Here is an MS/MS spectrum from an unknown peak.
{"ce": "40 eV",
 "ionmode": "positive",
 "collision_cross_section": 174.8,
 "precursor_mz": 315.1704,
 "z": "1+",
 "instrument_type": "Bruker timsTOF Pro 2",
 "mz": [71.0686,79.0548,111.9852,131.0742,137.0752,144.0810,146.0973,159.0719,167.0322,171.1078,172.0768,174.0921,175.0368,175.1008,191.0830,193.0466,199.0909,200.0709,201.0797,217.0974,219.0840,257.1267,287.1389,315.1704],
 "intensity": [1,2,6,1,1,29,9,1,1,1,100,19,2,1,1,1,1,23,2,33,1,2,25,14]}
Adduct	[M+H]+
Formula	C18H22N2O3
Smiles	Cc1c(C(=O)NC(CO)C2CCC2)c2ccccc2n(C)c1=O
